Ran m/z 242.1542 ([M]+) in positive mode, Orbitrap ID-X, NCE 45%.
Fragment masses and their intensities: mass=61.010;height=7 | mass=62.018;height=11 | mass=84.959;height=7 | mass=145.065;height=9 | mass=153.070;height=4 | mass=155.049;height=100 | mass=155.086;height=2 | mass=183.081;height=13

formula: C16H20NO+
smiles: C(C[N+](C)(C)C)C(=O)c1ccc2ccccc2c1
name: beta-NETA
